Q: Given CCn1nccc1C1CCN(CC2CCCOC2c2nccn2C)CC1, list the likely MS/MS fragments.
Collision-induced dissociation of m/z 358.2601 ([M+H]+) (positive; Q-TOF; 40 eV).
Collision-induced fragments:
mz 70.0653, intensity 4, annotation C4H8N+; mz 97.0653, intensity 3, annotation C6H9O+; mz 109.0765, intensity 2, annotation C6H9N2+; mz 111.0555, intensity 11, annotation C5H7N2O+; mz 121.0758, intensity 3, annotation C7H9N2+; mz 135.0917, intensity 5, annotation C8H11N2+; mz 149.1075, intensity 20, annotation C9H13N2+; mz 151.1238, intensity 10, annotation C9H15N2+; mz 179.1184, intensity 89, annotation C10H15N2O+; mz 181.1335, intensity 3, annotation C10H17N2O+
mz 192.1501, intensity 100, annotation C11H18N3+; mz 358.2608, intensity 7, annotation C20H32N5O+
CCS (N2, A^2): 190.5
